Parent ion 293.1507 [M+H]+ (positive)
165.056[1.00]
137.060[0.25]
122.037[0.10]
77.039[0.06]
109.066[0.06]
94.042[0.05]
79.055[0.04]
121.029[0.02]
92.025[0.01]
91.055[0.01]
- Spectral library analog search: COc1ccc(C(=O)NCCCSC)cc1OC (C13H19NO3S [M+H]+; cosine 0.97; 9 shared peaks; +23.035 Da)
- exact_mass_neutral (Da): 292.1423
- Possible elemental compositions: C14H25ClO4 (-2.4 ppm), C15H20N2O4 (+3.8 ppm), C13H22F2N2OS (+4.6 ppm); 25 CHNOPSFCl formulas within 10 ppm
- Formula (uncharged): C15H20N2O4
- Identify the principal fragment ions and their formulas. 165.056 C9H9O3+; 137.060 C8H9O2+; 122.037 C7H6O2+; 109.066 C7H9O+; 77.039 C6H5+
- Putative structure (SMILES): COc1ccc(C(=O)N2CCC(C(N)=O)CC2)cc1OC
- Instrument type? Bruker timsTOF Pro 2
- CE: 40 eV
- Collision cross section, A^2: 168.9
